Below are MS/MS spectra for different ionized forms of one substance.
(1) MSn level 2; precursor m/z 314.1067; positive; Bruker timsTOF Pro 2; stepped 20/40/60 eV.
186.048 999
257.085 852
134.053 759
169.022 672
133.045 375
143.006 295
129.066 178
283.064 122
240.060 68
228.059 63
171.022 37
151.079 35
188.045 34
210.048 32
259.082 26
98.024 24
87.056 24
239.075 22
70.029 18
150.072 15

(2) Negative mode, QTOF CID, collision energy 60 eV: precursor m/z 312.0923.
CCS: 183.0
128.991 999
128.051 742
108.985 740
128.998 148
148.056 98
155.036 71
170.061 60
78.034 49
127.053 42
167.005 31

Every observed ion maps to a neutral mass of 313.0994 from 314.1067 as [M+H]+, 313.0996 from 312.0923 as [M-H]-.
Which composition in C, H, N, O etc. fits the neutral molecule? C14H17ClFN3O2. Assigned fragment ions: from the [M-H]- precursor, 170.061 C11H8NO-; 148.056 C9H7FN-; 128.991 C6H3ClF-; 128.051 C9H6N-; 108.985 C6H2Cl-. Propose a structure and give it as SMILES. Clc1ccc(C2CC2NC(=O)CCNC(=O)NC)cc1F.
